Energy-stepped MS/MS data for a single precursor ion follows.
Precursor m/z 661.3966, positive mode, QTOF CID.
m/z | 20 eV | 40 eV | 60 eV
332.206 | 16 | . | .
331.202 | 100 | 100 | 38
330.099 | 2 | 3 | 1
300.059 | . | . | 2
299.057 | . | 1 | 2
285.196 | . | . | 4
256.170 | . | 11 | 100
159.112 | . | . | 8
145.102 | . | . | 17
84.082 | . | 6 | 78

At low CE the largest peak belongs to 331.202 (C19H27N2O3+); by high CE, 256.170 (C17H22NO+) is largest.
1. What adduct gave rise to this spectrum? [2M+H]+
2. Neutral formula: C19H26N2O3
3. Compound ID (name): 2-({3-methyl-1-[2-(5,6,7,8-tetrahydronaphthalen-2-yl)acetyl]pyrrolidin-3-yl}amino)acetic acid
4. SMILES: C1CCCc2cc(CC(=O)N3CCC(C)(NCC(=O)O)C3)ccc21
